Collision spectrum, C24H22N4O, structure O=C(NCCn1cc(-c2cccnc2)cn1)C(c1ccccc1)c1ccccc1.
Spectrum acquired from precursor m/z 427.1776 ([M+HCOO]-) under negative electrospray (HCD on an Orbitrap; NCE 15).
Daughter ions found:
strong (>30%): 44.9977 167.0858 381.1711
